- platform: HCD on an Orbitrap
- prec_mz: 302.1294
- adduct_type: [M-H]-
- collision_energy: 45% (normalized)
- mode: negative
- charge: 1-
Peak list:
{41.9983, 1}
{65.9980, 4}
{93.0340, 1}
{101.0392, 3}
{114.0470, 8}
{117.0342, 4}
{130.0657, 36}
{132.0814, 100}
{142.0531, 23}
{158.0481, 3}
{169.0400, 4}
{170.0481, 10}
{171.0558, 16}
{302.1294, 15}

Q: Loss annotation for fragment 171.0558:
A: C9H9N
Q: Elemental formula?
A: C19H17N3O
Q: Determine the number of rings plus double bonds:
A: 13
Q: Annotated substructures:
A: amide, benzene ring, pyrazole
Q: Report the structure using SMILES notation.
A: CC1CN(C(=O)c2cn[nH]c2-c2ccccc2)c2ccccc21
